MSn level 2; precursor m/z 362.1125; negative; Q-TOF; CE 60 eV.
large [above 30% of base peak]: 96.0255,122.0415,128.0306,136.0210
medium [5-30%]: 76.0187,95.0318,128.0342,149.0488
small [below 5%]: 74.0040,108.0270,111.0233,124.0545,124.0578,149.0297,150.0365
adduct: [M-H]-
formula: C18H16F3N3O2
smiles: O=C(CCc1cncc(F)c1)NC1CC(=O)N(c2c(F)cccc2F)C1
